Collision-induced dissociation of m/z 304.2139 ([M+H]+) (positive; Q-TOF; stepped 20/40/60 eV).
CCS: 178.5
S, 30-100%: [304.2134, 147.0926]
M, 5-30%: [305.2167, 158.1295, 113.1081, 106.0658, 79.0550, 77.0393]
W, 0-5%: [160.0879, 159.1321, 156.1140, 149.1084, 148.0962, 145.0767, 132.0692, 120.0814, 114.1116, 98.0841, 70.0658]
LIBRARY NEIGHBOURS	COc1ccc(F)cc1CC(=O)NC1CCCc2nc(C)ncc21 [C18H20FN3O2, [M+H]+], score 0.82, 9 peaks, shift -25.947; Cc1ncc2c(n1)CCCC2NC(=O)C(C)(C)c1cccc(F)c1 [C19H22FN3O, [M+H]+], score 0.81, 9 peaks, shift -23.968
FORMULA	C16H25N5O
FRAGMENTS	158.1295 C7H16N3O+, 149.1084 C9H13N2+, 147.0926 C9H11N2+, 132.0692 C8H8N2+, 120.0814 C8H10N+, 113.1081 C6H13N2+, 106.0658 C7H8N+, 98.0841 C5H10N2+
SMILES	Cc1ncc2c(n1)CCCC2NC(=O)CN1CCN(C)CC1
